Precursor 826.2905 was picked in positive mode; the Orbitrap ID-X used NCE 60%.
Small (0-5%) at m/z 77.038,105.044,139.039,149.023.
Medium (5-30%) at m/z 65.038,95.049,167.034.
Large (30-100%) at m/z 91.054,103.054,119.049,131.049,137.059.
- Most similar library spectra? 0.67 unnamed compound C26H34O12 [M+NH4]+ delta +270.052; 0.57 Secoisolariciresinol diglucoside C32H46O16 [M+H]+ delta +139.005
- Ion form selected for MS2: [M+NH4]+
- Monoisotopic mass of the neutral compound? 808.2578
- Top-ranked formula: C41H44O17
- Label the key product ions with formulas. 137.059 C8H9O2+; 131.049 C9H7O+; 119.049 C8H7O+; 103.054 C8H7+; 91.054 C7H7+
- Rings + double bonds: 20
- What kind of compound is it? Prenol lipids / Terpene glycosides
- What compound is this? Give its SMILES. O=C(C=Cc1ccccc1)OCC=C1C(OC2OC(CO)C(O)C(O)C2O)OC=C(C(=O)OCCc2ccc(O)c(O)c2)C1CC(=O)OCCc1ccc(O)c(O)c1
